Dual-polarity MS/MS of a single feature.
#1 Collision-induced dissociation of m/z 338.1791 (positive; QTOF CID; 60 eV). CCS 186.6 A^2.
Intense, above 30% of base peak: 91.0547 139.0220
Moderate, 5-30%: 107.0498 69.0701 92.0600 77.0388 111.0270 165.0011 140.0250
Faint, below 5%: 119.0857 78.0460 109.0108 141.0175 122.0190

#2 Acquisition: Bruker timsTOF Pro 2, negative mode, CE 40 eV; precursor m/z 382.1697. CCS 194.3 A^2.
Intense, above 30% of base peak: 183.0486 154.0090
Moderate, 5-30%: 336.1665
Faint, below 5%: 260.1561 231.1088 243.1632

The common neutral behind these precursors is 337.1718 from 338.1791 as [M+H]+; 337.1715 from 382.1697 as [M+HCOO]-.
Elemental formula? C18H27NO3S
MS2 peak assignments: from the [M+H]+ precursor, 139.0220 C7H7OS+, 107.0498 C7H7O+, 91.0547 C7H7+, 77.0388 C6H5+, 69.0701 C5H9+
Suggested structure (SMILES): CCS(=O)(=O)c1ccc(CC(=O)NC2C(C)CCCC2C)cc1
